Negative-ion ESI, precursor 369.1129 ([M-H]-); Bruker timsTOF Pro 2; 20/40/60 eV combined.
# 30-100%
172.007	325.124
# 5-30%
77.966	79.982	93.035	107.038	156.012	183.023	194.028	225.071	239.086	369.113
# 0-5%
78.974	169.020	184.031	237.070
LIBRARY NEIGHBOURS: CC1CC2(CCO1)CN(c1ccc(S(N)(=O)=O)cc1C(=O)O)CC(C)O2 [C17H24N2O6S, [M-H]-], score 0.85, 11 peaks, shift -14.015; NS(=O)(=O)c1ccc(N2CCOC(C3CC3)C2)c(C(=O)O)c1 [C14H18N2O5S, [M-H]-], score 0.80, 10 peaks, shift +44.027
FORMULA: C16H22N2O6S
RDBE: 7
SMILES: CCC1CN(c2ccc(S(N)(=O)=O)cc2C(=O)O)CC2(CCOC2)O1
NAME: 2-{7-ethyl-2,6-dioxa-9-azaspiro[4.5]decan-9-yl}-5-sulfamoylbenzoic acid
